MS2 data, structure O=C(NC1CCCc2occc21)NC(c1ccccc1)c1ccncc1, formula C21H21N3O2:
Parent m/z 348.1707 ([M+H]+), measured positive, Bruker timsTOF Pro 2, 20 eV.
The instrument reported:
121.065 0.20 C8H9O+ | 183.092 0.03 C12H11N2+ | 211.087 0.11 C13H11N2O+ | 227.106 0.17 | 228.113 1.00 C13H14N3O+ |
348.171 0.91 C21H22N3O2+
CCS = 190.7
